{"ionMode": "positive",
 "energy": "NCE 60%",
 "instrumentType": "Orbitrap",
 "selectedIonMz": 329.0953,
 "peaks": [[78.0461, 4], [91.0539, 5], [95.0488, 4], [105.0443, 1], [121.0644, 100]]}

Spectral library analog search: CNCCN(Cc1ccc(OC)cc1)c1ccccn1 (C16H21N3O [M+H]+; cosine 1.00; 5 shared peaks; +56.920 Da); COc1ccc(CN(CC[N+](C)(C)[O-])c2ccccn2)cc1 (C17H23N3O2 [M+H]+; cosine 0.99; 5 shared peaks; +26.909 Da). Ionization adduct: [M+H]+. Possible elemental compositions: C15H18F2N2S2 (+0.2 ppm), C17H16N2O3S (-0.4 ppm), C17H14ClFN4 (-3.3 ppm), C12H11F3N6O2 (-4.7 ppm), C18H17O4P (+4.8 ppm); 40 CHNOPSFCl formulas within 5 ppm. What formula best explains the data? C17H16N2O3S. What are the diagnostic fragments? 91.0539 = benzyl/tropylium. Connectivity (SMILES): COc1ccccc1CNC(=O)Cc1cc(-c2cccs2)on1.
